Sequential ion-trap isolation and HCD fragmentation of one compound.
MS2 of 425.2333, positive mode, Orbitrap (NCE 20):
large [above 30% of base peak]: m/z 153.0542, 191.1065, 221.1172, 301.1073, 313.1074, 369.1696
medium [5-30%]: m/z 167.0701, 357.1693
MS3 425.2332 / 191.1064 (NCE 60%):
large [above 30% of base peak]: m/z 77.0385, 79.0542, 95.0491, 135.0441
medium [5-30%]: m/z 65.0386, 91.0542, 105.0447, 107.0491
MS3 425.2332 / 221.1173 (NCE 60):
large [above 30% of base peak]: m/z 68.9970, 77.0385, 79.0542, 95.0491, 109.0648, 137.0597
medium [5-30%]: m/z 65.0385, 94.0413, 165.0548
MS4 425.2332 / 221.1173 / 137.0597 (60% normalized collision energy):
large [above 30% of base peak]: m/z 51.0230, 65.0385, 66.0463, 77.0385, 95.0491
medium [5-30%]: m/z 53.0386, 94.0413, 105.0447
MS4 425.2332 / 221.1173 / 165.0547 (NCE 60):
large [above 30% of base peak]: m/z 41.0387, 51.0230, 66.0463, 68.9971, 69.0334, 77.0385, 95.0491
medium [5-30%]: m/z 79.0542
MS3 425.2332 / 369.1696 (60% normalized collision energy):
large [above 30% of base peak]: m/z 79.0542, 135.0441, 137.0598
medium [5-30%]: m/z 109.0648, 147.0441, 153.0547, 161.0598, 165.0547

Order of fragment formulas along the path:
C26H33O5+, minus C14H18O3 gives C12H15O2+
C26H33O5+, minus C13H16O2 gives C13H17O3+, minus C5H8O gives C8H9O2+
C26H33O5+, minus C13H16O2 gives C13H17O3+, minus C4H8 gives C9H9O3+
C26H33O5+, minus C4H8 gives C22H25O5+
Which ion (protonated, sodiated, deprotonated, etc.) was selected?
[M+H]+
Which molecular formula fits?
C26H32O5
From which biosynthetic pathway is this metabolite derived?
Shikimates and Phenylpropanoids; Isoflavonoids; Isoflavanones
Output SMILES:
COc1c(CC=C(C)C)c(O)cc2c1CC(c1ccc(O)c(CC=C(C)C)c1O)CO2
Annotated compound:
Licoricidin
Organism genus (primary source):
Glycyrrhiza
